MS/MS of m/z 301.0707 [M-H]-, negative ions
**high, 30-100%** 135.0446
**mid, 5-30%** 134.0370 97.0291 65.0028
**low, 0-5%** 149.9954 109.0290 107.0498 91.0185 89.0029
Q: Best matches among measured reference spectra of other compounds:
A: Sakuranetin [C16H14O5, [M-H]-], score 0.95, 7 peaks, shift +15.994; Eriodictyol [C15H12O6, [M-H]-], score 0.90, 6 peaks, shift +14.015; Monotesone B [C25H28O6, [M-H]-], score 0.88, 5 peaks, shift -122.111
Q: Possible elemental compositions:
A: C11H15ClN4O4 (-0.7 ppm), C11H21Cl2FN2S (-2.2 ppm), C9H19FN2O4S2 (+3.1 ppm), C16H14O6 (-3.5 ppm), C8H16ClFN4O5 (-4.5 ppm); 27 CHNOPSFCl formulas within 5 ppm
Q: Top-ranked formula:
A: C16H14O6
Q: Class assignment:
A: O-methylated flavonoids
Q: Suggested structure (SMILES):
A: Oc1cc(OC)cc2c1C(=O)CC(c1cc(O)cc(O)c1)O2
Q: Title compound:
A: Blumeatin
Q: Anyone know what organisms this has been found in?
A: Vitex agnus-castus, Dodonaea viscosa
Q: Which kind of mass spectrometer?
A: Orbitrap ID-X
Q: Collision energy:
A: NCE 60%
